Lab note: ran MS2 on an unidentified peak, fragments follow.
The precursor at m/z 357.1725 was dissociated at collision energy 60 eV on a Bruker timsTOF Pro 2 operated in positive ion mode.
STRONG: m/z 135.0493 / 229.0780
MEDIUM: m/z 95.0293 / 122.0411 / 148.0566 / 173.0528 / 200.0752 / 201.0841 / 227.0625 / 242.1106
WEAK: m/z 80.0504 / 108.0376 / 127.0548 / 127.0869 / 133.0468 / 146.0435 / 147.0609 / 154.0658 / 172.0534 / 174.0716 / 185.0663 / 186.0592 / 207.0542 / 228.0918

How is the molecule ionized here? [M+H]+
Neutral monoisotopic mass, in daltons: 356.1649
Precursor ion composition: C19H22FN4O2+
Major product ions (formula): 229.0780 C13H10FN2O+; 227.0625 C13H8FN2O+; 201.0841 C12H10FN2+; 173.0528 C10H6FN2+; 95.0293 C6H4F+
What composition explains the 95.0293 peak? C6H4F+
Give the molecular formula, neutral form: C19H21FN4O2
Which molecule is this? 4-[1-(2-fluorophenyl)-1H,4H,5H,6H-cyclopenta[c]pyrazole-3-carbonyl]-1-methyl-1,4-diazepan-2-one
SMILES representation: CN1CCCN(C(=O)c2nn(-c3ccccc3F)c3c2CCC3)CC1=O
